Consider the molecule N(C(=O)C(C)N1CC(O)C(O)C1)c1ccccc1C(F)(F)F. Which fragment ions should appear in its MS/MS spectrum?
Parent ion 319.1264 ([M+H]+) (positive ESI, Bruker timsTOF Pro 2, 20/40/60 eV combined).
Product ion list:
130.087 100 C6H12NO2+
319.127 16 C14H18F3N2O3+
112.076 6 C6H10NO+
94.065 5 C6H8N+
Collision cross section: 168.6
